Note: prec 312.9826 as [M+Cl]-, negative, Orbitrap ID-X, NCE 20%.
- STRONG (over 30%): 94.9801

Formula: C6H14O8S2
Precursor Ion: C6H14ClO8S2-
Name: Treosulfan
Smiles: CS(=O)(=O)OCC(O)C(O)COS(C)(=O)=O
